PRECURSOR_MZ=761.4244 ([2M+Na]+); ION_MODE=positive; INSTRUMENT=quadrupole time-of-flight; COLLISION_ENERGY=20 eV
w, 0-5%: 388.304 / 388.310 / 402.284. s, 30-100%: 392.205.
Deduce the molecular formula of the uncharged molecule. C20H27N5O2
Which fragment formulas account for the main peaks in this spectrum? 392.205 C20H27N5NaO2+
